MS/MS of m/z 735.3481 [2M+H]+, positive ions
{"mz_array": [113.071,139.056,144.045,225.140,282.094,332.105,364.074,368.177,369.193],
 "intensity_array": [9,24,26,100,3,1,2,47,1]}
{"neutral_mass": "367.1696", "formula": "C21H22FN3O2", "precursor_ion": "C42H45F2N6O4+", "fragments": "368.177 C21H23FN3O2+; 225.140 C12H18FN2O+; 144.045 C9H6NO+", "smiles": "[nH]1cc(C(=O)N2CCN(Cc3ccc(OC)c(F)c3)CC2)c2ccccc12", "instrument": "Bruker timsTOF Pro 2", "collision_energy": "40 eV", "ccs": "276.0"}
